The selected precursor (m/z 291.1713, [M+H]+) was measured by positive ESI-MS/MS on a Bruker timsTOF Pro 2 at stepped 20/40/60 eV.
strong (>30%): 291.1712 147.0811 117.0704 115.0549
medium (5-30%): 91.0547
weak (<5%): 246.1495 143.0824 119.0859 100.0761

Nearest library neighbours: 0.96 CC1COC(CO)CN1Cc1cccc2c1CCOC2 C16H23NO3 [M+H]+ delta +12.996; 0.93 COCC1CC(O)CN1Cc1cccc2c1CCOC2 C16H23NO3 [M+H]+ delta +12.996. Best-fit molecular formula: C16H22N2O3. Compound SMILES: CC1CN(Cc2cccc3c2CCOC3)CC(C(N)=O)O1.
